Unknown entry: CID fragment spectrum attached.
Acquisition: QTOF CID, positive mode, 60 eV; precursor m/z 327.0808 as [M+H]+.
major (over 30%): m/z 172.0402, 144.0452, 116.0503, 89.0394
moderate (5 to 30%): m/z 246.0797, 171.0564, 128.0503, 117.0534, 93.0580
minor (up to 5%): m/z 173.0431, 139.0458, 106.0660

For [M+H]+ the neutral molecule weighs 327.0808 - 1.0073 = 326.0735.
Of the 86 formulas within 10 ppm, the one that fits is C17H14N2O3S (+3.1 ppm, RDBE 12).
Which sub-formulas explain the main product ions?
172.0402 C10H6NO2+, loss of C7H9NOS
144.0452 C9H6NO+, loss of C8H9NO2S
128.0503 C9H6N+, loss of C8H9NO3S
116.0503 C8H6N+, loss of C9H9NO3S
93.0580 C6H7N+, loss of C11H8NO3S
Likely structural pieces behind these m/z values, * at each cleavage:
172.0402 *C(=O)c1c[nH]c2ccccc2c1=O
144.0452 *c1c[nH]c2ccccc2c1=O
93.0580 *Nc1cccc(*)c1
Identified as N-(3-methanesulfinylphenyl)-4-oxo-1,4-dihydroquinoline-3-carboxamide (C17H14N2O3S); SMILES: c1ccc2[nH]cc(C(=O)Nc3cccc(S(C)=O)c3)c(=O)c2c1
